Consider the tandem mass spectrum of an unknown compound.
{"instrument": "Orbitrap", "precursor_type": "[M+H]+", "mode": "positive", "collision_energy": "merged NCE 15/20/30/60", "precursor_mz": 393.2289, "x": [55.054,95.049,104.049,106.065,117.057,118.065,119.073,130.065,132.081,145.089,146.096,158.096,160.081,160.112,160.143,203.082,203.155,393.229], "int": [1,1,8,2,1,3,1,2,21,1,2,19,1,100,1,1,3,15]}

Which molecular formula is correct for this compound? C23H28N4O2. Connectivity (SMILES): CCn1c(CN(C)C2CCCN(c3ccccc3)C2)nc2cc(C(=O)O)ccc21.
